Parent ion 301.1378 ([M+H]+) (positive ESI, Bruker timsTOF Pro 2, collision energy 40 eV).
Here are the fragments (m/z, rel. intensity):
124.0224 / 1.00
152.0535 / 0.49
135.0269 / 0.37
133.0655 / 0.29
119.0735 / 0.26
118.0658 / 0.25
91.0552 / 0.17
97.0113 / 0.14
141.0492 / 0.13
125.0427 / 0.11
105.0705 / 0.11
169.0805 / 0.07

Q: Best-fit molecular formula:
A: C17H20N2OS
Q: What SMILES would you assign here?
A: OC1Cc2ccccc2C1NCc1cnc(C2CCC2)s1
